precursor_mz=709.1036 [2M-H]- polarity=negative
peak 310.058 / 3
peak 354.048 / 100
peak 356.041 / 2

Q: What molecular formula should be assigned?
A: C15H17NO5S2
Q: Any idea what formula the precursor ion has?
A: C30H33N2O10S4-
Q: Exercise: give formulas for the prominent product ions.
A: 354.048 C15H16NO5S2-; 310.058 C14H16NO3S2-
Q: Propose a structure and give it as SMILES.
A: CC(C)CN(c1cccc(O)c1)S(=O)(=O)c1cc(C(=O)O)cs1
Q: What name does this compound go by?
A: 5-[(3-hydroxyphenyl)(2-methylpropyl)sulfamoyl]thiophene-3-carboxylic acid
Q: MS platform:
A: Bruker timsTOF Pro 2
Q: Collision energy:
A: 20 eV
Q: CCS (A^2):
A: 247.1
